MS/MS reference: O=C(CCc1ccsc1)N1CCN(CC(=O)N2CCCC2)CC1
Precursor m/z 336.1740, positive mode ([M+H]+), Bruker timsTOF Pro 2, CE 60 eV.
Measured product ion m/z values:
m/z	relative abundance
70.066	0.19
77.039	0.03
82.066	0.03
84.068	0.08
97.011	1.00
99.007	0.05
99.093	0.54
111.027	0.30
